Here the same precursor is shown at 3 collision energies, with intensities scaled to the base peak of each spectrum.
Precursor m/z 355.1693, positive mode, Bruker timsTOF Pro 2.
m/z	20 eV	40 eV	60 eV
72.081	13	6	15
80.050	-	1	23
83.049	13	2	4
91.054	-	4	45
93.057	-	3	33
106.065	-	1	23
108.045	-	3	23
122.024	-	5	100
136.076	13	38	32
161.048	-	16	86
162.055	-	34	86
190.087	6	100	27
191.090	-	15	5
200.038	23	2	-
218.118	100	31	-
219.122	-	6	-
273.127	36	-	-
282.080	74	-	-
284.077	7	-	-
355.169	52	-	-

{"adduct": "[M+H]+", "fragments": "282.080 C13H16NO4S+, 273.127 C12H21N2O3S+, 218.118 C13H16NO2+, 200.038 C8H10NO3S+, 190.087 C11H12NO2+, 162.055 C9H8NO2+, 161.048 C9H7NO2+, 136.076 C8H10NO+", "formula": "C17H26N2O4S", "smiles": "c1c(S(=O)(=O)N(CC)CC)ccc(OCC)c1NC(=O)C1CCC1"}
